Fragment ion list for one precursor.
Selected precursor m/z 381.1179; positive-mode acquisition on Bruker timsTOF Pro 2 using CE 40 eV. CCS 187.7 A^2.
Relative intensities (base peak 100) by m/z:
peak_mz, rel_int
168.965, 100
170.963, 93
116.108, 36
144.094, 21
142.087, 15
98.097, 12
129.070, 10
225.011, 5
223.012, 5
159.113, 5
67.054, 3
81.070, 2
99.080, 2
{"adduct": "[M+H]+", "formula": "C18H25BrN2O2", "smiles": "O=C(NC(c1ccc(Br)cc1)C1CCC1)N1CCC(CO)CC1"}
